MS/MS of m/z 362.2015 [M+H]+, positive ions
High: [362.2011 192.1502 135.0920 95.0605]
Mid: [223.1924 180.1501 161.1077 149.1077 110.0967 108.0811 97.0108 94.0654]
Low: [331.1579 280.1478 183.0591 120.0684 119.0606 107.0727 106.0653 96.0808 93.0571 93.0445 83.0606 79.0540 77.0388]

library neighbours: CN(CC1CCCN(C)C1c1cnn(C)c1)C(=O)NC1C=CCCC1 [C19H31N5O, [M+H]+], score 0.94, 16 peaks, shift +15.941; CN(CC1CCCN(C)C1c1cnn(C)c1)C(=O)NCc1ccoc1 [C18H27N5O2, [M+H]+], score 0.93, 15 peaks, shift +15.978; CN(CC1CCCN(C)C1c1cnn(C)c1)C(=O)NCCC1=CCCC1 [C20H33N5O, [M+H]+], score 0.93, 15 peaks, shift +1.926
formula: C18H27N5OS
smiles: CN(CC1CCCN(C)C1c1cnn(C)c1)C(=O)NCc1ccsc1
instrument: Bruker timsTOF Pro 2
collision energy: 20/40/60 eV combined
ccs: 184.1
